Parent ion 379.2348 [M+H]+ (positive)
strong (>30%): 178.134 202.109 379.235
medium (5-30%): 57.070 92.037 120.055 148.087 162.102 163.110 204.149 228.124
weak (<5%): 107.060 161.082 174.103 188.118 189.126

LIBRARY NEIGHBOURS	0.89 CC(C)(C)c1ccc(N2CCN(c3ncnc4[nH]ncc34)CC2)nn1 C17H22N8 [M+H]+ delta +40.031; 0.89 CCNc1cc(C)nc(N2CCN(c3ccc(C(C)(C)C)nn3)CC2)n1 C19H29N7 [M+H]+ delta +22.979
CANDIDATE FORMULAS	C20H26N8 (-1.4 ppm), C22H29F3N2 (-2.0 ppm), C19H30N4O4 (+2.2 ppm), C19H38O3S2 (+3.4 ppm), C17H27FN8O (-4.4 ppm); 16 CHNOPSFCl formulas within 5 ppm
FORMULA	C20H26N8
DIAGNOSTIC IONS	57.070 = butyl cation
NAME	3-[4-(6-tert-butylpyridazin-3-yl)piperazin-1-yl]-6-(3-methyl-1H-pyrazol-1-yl)pyridazine
SMILES	Cc1ccn(-c2ccc(N3CCN(c4ccc(C(C)(C)C)nn4)CC3)nn2)n1
INSTRUMENT	Orbitrap ID-X, MSn scans merged into one pseudo-MS2
COLLISION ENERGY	stepped or merged NCE 20/40/45/60
